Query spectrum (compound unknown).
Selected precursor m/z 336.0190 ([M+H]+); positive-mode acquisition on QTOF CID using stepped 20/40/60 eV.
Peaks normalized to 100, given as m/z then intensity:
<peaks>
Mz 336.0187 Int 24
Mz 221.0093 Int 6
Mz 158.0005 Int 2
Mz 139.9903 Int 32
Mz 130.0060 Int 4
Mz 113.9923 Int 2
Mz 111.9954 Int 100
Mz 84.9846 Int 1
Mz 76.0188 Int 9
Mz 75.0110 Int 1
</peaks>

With [M+H]+ as the ion type, we get M = 336.0190 - 1.0073 = 335.0117.
formula_candidates=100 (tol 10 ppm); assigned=C12H9ClF3N3OS; error=+3.1 ppm; rdbe=8
Candidate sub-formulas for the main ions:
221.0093 C8H5ClF3N2+, loss of C4H5NOS
139.9903 C6H3ClNO+, loss of C6H7F3N2S
Product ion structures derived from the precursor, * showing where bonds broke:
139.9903 *C(=O)c1cc(Cl)ccn1
Taken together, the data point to 4-chloro-N-(4-methyl-1,3-thiazol-2-yl)-N-(2,2,2-trifluoroethyl)pyridine-2-carboxamide (C12H9ClF3N3OS; c1(Cl)ccnc(C(=O)N(CC(F)(F)F)c2nc(C)cs2)c1).
